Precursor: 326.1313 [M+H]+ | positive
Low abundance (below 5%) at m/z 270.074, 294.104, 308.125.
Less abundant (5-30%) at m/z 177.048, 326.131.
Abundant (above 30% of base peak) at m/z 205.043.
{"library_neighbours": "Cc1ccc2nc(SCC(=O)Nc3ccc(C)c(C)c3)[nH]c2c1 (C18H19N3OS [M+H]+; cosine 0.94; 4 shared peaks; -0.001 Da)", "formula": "C18H19N3OS", "precursor_ion": "C18H20N3OS+", "fragments": "205.043 C10H9N2OS+", "smiles": "C(COc1ccccc1C)Sc1nnc(C)n1-c1ccccc1", "instrument": "Orbitrap ID-X", "collision_energy": "NCE 30"}
